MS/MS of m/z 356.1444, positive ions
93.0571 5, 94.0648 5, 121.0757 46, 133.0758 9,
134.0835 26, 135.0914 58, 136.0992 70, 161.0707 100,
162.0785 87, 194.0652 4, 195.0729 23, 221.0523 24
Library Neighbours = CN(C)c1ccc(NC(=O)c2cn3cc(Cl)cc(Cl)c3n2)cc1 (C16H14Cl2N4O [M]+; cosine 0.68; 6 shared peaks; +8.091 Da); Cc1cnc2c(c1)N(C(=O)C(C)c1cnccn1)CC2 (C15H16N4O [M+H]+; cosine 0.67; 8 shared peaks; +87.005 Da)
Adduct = [M]+
Candidate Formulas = C19H18F2N4O (+0.2 ppm), C21H24O3S (+0.9 ppm), C21H22ClFN2 (-1.7 ppm), C14H18F6N4 (+3.9 ppm); 38 CHNOPSFCl formulas within 5 ppm
Formula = C19H18F2N4O
Fragments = 221.0523 C11H7F2N2O+, 195.0729 C10H9F2N2+, 162.0785 C9H10N2O+, 161.0707 C9H9N2O+, 136.0992 C8H12N2+, 135.0914 C8H11N2+, 134.0835 C8H10N2+, 121.0757 C7H9N2+
Class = Quinolines and derivatives / Haloquinolines
Smiles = Cc1cc(NC(=O)Nc2ccc(N(C)C)cc2)c2cc(F)cc(F)c2n1
Instrument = Orbitrap ID-X
Collision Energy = 60% (normalized)
